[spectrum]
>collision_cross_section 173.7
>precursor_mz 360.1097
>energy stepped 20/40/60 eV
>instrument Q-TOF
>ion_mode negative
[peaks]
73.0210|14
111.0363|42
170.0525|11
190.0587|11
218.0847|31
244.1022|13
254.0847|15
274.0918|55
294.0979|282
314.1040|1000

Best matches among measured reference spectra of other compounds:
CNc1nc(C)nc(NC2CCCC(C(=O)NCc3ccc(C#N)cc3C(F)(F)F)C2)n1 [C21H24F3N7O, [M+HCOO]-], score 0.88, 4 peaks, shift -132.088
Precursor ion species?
[M+HCOO]-
Neutral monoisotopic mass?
315.1107
Molecular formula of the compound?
C13H13F4N5
Any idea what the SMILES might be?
Fc1cccc(NCc2nnc3n2CC(C(F)(F)F)CC3)n1
